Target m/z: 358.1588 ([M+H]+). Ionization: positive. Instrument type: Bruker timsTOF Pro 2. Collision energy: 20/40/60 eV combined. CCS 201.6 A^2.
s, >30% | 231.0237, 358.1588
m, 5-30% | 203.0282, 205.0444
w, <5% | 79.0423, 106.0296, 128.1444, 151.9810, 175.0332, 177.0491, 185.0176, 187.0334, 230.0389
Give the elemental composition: C19H23N3O2S
Write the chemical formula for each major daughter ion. 205.0444 C10H9N2OS+, 203.0282 C10H7N2OS+, 151.9810 C6H2NO2S+
Candidate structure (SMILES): CC1(C)CCC(NC(=O)c2sccc2NC(=O)c2ccncc2)CC1
